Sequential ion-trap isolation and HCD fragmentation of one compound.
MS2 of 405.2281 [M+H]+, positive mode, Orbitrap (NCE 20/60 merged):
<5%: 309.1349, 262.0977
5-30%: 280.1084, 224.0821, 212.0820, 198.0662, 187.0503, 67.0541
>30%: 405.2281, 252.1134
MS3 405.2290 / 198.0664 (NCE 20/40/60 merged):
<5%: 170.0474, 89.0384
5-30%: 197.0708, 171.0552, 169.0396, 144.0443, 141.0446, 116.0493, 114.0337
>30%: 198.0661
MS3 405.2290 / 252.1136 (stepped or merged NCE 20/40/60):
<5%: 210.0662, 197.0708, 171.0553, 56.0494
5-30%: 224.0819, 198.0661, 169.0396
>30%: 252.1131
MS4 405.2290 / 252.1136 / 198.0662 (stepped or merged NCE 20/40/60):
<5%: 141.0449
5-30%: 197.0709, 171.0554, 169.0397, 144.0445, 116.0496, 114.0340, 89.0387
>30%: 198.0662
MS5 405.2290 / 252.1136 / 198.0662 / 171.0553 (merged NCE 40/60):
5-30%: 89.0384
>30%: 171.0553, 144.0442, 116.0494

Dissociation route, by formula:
C24H29N4O2+, minus C13H21NO gives C11H8N3O+
C24H29N4O2+, minus C9H15NO gives C15H14N3O+, minus C4H6 gives C11H8N3O+, minus CHN gives C10H7N2O+
{"formula": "C24H28N4O2", "smiles": "O=C(NCCC1=CCCCC1)C1CCCN(c2ncnc3c2oc2ccccc23)C1"}
